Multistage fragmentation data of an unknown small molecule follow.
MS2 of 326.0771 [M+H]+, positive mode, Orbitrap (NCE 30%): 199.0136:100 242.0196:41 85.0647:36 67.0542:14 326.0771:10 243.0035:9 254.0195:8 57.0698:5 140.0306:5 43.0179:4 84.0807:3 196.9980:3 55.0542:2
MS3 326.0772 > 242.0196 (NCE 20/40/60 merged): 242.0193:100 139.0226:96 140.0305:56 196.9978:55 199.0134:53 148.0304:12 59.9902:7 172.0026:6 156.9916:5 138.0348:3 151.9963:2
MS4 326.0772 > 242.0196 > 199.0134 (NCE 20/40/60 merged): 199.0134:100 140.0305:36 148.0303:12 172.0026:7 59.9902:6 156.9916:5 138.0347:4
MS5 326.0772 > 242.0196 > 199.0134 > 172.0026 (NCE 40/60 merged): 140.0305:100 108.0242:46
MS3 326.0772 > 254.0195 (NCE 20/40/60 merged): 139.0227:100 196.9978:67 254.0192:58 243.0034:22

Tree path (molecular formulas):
C14H14F2N3O2S+ -(C5H8O)-> C9H6F2N3OS+ -(CHNO)-> C8H5F2N2S+ -(CHN)-> C7H4F2NS+
C14H14F2N3O2S+ -(C4H8O)-> C10H6F2N3OS+
Formula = C14H13F2N3O2S
Smiles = n1nc(-c2c(F)cccc2F)sc1C(=O)NCC1CCCO1
